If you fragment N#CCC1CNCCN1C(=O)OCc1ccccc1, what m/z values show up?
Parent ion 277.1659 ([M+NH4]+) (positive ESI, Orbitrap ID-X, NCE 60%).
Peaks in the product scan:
strong (>30%): 91.054
medium (5-30%): 83.060 84.068 128.058
